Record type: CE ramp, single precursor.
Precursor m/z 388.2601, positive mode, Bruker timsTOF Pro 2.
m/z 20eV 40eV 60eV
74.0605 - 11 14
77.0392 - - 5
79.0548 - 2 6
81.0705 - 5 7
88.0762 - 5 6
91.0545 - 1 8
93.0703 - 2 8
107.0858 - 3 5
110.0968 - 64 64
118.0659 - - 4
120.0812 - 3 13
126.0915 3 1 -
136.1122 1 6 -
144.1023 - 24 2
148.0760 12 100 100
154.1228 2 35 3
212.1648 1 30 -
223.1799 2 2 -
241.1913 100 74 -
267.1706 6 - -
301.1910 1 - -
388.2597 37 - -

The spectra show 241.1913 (C13H25N2O2+) as the strongest signal at low energy, with 148.0760 (C9H10NO+) taking its place at high energy.
How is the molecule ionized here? [M+H]+
Interpreted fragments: 241.1913 C13H25N2O2+; 212.1648 C12H22NO2+; 154.1228 C9H16NO+; 148.0760 C9H10NO+; 144.1023 C7H14NO2+; 120.0812 C8H10N+; 110.0968 C7H12N+; 74.0605 C3H8NO+
Formula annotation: C22H33N3O3
Molecular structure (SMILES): CC(C)C(=O)NC1CCOC2(CCN(C(=O)c3cc4c([nH]3)CCCC4)CC2)C1
